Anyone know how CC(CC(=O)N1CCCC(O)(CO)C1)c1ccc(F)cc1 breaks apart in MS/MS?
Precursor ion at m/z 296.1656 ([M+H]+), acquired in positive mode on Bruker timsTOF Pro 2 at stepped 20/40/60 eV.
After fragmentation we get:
30-100%: 96.0815 [C6H10N+] 103.0548 114.0919 [C6H12NO+] 123.0610 [C8H8F+] 132.1025 [C6H14NO2+] 278.1558 [C16H21FNO2+] 296.1664 [C16H23FNO3+]
5-30%: 77.0394 84.0815 [C5H10N+] 109.0453 [C7H6F+]
0-5%: 79.0550 80.0503 81.0578 [C5H7N+] 83.0736 [C5H9N+]
Collision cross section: 168.0
